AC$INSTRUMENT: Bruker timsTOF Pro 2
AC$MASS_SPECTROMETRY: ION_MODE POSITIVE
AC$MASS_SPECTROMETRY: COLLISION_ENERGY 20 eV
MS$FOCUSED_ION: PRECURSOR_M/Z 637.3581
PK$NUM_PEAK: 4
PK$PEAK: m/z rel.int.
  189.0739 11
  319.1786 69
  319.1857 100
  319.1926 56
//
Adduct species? [2M+H]+
Monoisotopic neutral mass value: 318.1744
MolecularFormula: C18H23FN2O2
